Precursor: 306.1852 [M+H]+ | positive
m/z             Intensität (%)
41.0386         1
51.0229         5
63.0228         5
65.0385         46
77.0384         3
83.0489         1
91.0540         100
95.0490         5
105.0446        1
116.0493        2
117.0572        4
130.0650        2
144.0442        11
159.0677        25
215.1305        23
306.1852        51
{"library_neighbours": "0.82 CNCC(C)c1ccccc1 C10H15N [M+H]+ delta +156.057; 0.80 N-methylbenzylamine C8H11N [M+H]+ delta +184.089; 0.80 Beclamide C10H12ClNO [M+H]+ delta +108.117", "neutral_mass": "305.1780", "candidate_formulas": "C21H23NO (-0.1 ppm), C13H25ClFN5 (-1.1 ppm), C13H27N3O3S (+2.0 ppm), C8H22F3N7O2 (-2.6 ppm); 9 CHNOPSFCl formulas within 5 ppm", "formula": "C21H23NO", "fragments": "215.1305 C14H17NO+; 159.0677 C10H9NO+; 144.0442 C9H6NO+; 91.0540 C7H7+; 65.0385 C5H5+", "diagnostic_ions": "91.0540 = benzyl/tropylium, 77.0384 = phenyl", "rdbe": "11", "name": "3-(benzylanilino)-5,5-dimethyl-2-cyclohexen-1-one", "smiles": "CC1(C)CC(=O)C=C(N(Cc2ccccc2)c2ccccc2)C1", "instrument": "Orbitrap ID-X, MSn scans merged into one pseudo-MS2", "collision_energy": "merged NCE 20/40/45/60"}
